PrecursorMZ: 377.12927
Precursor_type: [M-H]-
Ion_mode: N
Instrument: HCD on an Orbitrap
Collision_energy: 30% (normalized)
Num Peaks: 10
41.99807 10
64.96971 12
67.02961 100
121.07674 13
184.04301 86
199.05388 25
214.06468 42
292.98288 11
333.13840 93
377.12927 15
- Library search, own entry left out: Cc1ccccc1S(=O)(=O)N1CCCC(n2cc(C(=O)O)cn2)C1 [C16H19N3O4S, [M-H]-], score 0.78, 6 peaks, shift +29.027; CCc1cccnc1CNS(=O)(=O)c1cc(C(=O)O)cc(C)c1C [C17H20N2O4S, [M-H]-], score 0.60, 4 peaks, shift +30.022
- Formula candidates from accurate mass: C17H22N4O4S (+1.0 ppm), C15H29Cl2FO5 (-2.8 ppm), C15H24F5O3P (-4.7 ppm); 62 CHNOPSFCl formulas within 5 ppm
- Anyone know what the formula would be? C17H22N4O4S
- Annotated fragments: 333.13840 C16H21N4O2S-, 214.06468 C8H12N3O2S-, 199.05388 C8H11N2O2S-, 184.04301 C8H10NO2S-, 121.07674 C7H9N2-, 67.02961 C3H3N2-, 64.96971 HO2S-
- Functional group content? carboxylic acid, aniline nitrogen, sulfonamide, benzene ring, piperidine, pyrazole
- 2D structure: c1cc(N(C)C)cc(S(=O)(=O)N2CCCC(n3cc(C(=O)O)cn3)C2)c1
